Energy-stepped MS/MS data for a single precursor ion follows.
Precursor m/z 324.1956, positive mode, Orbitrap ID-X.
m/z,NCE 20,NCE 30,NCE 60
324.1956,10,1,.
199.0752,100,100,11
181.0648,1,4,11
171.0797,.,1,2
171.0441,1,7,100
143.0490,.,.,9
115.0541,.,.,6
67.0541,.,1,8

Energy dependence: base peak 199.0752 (C13H11O2+) at low CE -> 171.0441 (C11H7O2+) at high CE.
1. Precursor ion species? [M+H]+
2. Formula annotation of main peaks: 199.0752 C13H11O2+; 181.0648 C13H9O+; 171.0441 C11H7O2+
3. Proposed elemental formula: C21H25NO2
4. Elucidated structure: CCOc1ccc2ccccc2c1C(=O)NCCC1=CCCCC1
5. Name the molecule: N-[2-(1-cyclohexen-1-yl)ethyl]-2-ethoxy-1-naphthamide
